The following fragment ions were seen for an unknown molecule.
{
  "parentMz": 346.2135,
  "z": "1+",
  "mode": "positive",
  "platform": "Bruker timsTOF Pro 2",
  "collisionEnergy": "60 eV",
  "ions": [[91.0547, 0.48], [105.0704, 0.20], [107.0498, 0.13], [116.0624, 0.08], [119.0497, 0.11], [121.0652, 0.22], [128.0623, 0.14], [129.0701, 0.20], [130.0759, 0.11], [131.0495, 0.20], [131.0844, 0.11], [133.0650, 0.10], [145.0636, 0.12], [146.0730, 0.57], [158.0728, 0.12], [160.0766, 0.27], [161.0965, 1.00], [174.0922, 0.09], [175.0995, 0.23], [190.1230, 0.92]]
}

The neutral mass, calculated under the [M+H]+ assumption, is 346.2135 - 1.0073 = 345.2062 Da.
Considering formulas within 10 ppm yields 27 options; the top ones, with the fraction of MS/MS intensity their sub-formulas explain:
C19H27N3O3 +2.8 ppm, 96%
C24H27NO -8.8 ppm, 94%
C16H29ClFN5 -9.6 ppm, 90%
Candidates C19H27N3O3 and C24H27NO share identical fragment coverage; final call C19H27N3O3 (+2.8 ppm, RDBE 8).
Formulas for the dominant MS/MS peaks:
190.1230 C12H16NO+, loss of C7H12N2O2
175.0995 C11H13NO+, loss of C8H15N2O2
161.0965 C11H13O+, loss of C8H15N3O2
160.0766 C10H10NO+, loss of C9H18N2O2
146.0730 C8H8N3+, loss of C11H20O3
131.0495 C9H7O+, loss of C10H21N3O2
121.0652 C8H9O+, loss of C11H19N3O2
105.0704 C8H9+, loss of C11H19N3O3
91.0547 C7H7+, loss of C12H21N3O3; benzyl/tropylium
Explained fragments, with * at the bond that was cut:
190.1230 *CN1CCc2cccc(OC)c2CC1
175.0995 *N1CCc2cccc(OC)c2CC1
161.0965 *CCc1cccc(OC)c1CC*
160.0766 *Oc1cccc2c1CCN(*)CC2
The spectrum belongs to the C19H27N3O3 compound COc1cccc2c1CCN(CC(=O)N1CCCC(C(N)=O)C1)CC2.
